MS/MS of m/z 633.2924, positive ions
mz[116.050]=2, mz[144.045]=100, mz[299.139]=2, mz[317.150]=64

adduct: [2M+H]+
formula: C17H20N2O4
smiles: O=C(O)CCN(C(=O)c1ccc2[nH]ccc2c1)C1CCOCC1
instrument: Bruker timsTOF Pro 2
collision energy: stepped 20/40/60 eV
ccs: 246.0
